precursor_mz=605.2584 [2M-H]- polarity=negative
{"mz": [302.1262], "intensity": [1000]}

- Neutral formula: C14H17N5O3
- Which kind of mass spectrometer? Bruker timsTOF Pro 2
- Collision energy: 20 eV
- Collision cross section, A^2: 244.2
